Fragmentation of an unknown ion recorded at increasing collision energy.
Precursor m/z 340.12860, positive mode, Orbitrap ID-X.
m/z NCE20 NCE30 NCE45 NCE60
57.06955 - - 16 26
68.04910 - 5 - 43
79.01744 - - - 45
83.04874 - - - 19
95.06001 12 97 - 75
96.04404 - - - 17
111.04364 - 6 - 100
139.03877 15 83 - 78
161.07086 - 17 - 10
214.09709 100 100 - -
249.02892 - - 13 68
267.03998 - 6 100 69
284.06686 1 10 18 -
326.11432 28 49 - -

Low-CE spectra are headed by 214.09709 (C12H12N3O+); high-CE spectra are headed by 111.04364 (C6H7O2+).
Adduct	[M+H]+
Fragments	326.11432 C17H16N3O4+; 284.06686 C14H10N3O4+; 267.03998 C14H7N2O4+; 249.02892 C14H5N2O3+; 214.09709 C12H12N3O+; 139.03877 C7H7O3+; 111.04364 C6H7O2+; 83.04874 C5H7O+
Formula	C18H17N3O4
Smiles	COC(=O)c1ccc(Cn2nc(C3CC3)n(-c3ccccc3)c2=O)o1
